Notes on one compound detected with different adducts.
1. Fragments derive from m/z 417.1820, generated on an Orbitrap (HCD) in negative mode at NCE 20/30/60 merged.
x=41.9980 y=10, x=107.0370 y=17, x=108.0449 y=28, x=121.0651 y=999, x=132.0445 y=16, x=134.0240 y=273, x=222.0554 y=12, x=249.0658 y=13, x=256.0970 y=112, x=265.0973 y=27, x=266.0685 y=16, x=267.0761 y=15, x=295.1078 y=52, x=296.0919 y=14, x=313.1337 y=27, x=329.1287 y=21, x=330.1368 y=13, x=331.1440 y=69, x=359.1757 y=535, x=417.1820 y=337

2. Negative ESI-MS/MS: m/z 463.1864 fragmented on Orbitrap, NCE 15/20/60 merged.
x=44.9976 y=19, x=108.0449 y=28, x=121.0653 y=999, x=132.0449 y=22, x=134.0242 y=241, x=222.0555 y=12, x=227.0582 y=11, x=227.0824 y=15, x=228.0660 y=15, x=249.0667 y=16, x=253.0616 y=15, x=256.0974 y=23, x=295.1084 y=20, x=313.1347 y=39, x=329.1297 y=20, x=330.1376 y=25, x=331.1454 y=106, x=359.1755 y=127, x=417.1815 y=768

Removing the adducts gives 418.1893 from 417.1820 as [M-H]-; 418.1882 from 463.1864 as [M+HCOO]-.
1. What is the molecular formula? C25H26N2O4
2. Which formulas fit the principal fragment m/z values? from the [M+HCOO]- precursor, 417.1815 C25H25N2O4-, 359.1755 C23H23N2O2-, 313.1347 C21H17N2O-, 134.0242 C7H4NO2-, 121.0653 C8H9O-
3. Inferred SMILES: CCOc1ccccc1NC(=O)c1cccc(NC(=O)COc2c(C)cccc2C)c1
